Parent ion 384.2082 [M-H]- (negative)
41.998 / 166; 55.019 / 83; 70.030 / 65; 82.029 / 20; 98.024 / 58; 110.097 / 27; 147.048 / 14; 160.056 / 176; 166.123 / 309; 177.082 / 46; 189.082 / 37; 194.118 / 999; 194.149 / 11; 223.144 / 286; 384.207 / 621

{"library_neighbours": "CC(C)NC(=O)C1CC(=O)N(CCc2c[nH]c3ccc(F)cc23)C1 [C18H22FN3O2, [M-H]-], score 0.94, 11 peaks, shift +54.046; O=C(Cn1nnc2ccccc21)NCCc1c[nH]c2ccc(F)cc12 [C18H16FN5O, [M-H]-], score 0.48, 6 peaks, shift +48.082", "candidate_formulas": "C14H32FN5O4S (-1.1 ppm), C12H26F3N9O2 (-1.8 ppm), C22H28FN3O2 (-2.8 ppm); 28 CHNOPSFCl formulas within 5 ppm", "formula": "C22H28FN3O2", "fragments": "223.144 C12H19N2O2-, 194.118 C11H16NO2-, 166.123 C10H16NO-", "diagnostic_ions": "41.998 = cyanate", "rdbe": "10", "class": "Indoles", "smiles": "C1(NC(=O)C2CC(=O)N(CCc3c[nH]c4ccc(F)cc34)C2)CCCCCC1", "instrument": "Orbitrap ID-X, MSn scans merged into one pseudo-MS2", "collision_energy": "NCE 20/40/45/60 merged"}
